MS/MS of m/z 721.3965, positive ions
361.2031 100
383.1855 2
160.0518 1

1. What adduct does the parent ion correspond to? [2M+H]+
2. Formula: C22H24N4O
3. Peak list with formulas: 361.2031 C22H25N4O+
4. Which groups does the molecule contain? amide; benzene ring
5. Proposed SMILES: Cc1ccccc1C1CC(N(C(=O)c2ccc3c(c2)nnn3C)C2CC2)C1
6. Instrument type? Bruker timsTOF Pro 2
7. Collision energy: 20 eV
8. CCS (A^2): 271.3
